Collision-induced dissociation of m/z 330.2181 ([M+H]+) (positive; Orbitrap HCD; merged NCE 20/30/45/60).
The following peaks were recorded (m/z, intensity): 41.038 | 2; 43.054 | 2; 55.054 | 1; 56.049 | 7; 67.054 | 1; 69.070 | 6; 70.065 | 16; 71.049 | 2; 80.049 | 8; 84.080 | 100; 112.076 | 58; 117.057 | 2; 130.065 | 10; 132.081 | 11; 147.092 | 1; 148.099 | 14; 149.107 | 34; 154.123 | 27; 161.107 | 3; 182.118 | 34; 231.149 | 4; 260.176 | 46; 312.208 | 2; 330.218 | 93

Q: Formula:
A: C19H27N3O2
Q: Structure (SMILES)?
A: CCCC(=O)N1CCCC(C(=O)N2CCCC2c2ccncc2)C1
